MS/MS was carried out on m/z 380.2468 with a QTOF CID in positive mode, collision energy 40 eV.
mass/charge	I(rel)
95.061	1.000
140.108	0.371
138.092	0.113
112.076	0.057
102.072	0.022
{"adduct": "[M+H]+", "formula": "C19H30FN5O2", "groups": "amide; tertiary amine; morpholine; pyrrolidine; pyrazole", "smiles": "Cn1cc(CN2CC(F)CC2CNC(=O)C2(N3CCOCC3)CCC2)cn1"}
